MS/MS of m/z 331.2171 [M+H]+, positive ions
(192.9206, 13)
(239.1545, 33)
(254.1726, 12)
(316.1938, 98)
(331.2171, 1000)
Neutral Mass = 330.2096
Formula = C23H26N2
Fragments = 316.1938 C22H24N2+; 239.1545 C16H19N2+
Neutral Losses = CH3 (a methyl radical) to 316.1938
Rdbe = 12
Groups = aniline nitrogen, benzene ring
Smiles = c1cc(N(C)C)ccc1C(c1ccccc1)c1ccc(N(C)C)cc1
Name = Leucomalachite green
Instrument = Orbitrap ID-X
Collision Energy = 20% (normalized)
